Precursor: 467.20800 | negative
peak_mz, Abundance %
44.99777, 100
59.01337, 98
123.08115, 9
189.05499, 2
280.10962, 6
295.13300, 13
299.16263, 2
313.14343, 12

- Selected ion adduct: [M+HCOO]-
- State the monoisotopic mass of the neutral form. 422.2105
- Possible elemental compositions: C17H32FN4O5P (+0.9 ppm), C23H31FO6 (-1.6 ppm), C24H27FN4O2 (-4.8 ppm); 55 CHNOPSFCl formulas within 5 ppm
- Anyone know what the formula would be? C23H31FO6
- Assigned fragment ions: 313.14343 C19H21O4-, 59.01337 C2H3O2-, 44.99777 CHO2-
- Instrument: Orbitrap ID-X
- Collision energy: NCE 60
